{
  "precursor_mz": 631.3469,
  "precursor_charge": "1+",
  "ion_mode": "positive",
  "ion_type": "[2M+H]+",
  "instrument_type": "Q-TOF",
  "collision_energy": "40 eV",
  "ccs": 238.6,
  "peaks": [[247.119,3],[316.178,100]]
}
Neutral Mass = 315.1695
Precursor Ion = C32H43N10O4+
Fragments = 316.178 C16H22N5O2+
Formula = C16H21N5O2
Rdbe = 9
Groups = amide, pyrrolidine
Smiles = Cc1cc(C(=O)N2CCCC2c2nnc3n2CCCCC3)on1
Name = 3-methyl-5-(2-{5H,6H,7H,8H,9H-[1,2,4]triazolo[4,3-a]azepin-3-yl}pyrrolidine-1-carbonyl)-1,2-oxazole
